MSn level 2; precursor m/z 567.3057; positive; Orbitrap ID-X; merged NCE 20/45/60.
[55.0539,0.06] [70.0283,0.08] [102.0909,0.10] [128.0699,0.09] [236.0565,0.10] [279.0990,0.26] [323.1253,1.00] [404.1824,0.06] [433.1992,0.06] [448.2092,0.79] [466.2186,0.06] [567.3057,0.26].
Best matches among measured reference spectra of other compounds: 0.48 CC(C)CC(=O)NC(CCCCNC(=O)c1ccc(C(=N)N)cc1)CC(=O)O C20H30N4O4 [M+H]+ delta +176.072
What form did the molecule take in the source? [M+H]+
Which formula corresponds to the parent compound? C28H38N8O5
Write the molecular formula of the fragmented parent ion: C28H39N8O5+
Annotated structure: CC1CN(C(=O)Nc2ccc(-c3nc(N4CCOCC4)c4cnn(CCCCCCC(=O)NO)c4n3)cc2)CCO1
Identity: HDACs/mTOR Inhibitor 1
